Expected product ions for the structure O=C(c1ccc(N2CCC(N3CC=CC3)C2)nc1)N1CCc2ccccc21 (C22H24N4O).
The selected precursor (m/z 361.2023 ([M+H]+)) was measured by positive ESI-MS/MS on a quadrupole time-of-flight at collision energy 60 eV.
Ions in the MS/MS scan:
128.0506 17 C9H6N+
131.0618 20 C8H7N2+
145.0772 24 C9H9N2+
146.0848 100 C9H10N2+
149.0722 17 C8H9N2O+
175.0878 23 C10H11N2O+
